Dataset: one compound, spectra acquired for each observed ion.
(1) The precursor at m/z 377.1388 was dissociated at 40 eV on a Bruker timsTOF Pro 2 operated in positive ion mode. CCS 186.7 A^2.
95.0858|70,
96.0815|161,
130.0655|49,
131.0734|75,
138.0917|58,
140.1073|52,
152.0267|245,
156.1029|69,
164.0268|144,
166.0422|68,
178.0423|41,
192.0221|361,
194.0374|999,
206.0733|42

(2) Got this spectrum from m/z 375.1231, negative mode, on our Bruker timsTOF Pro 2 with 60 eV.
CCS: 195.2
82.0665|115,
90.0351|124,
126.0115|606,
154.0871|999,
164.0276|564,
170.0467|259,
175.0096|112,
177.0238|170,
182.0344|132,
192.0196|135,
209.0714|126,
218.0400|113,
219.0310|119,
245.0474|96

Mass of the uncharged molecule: 376.1315 from 377.1388 as [M+H]+, 376.1304 from 375.1231 as [M-H]-.
FORMULA	C18H21ClN4O3
FRAGMENTS	from the [M+H]+ precursor, 156.1029 C8H14NO2+; 140.1073 C8H14NO+; 138.0917 C8H12NO+; 96.0815 C6H10N+; 95.0858 C7H11+
SMILES	Cc1c(C(=O)N2CCCC(CCC(=O)O)C2)nnn1-c1ccccc1Cl
